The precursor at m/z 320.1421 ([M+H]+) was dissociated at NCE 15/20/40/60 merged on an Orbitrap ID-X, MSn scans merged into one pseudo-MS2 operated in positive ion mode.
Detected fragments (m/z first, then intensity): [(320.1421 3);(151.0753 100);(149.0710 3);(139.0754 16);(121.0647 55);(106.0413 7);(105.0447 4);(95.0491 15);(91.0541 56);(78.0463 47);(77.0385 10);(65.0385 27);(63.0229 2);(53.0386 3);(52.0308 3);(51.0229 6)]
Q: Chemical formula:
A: C16H21N3O2S
Q: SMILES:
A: COc1ccc(CNCCCSc2ncccn2)c(OC)c1
Q: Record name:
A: N-(2,4-dimethoxybenzyl)-N-[3-(2-pyrimidinylsulfanyl)propyl]amine
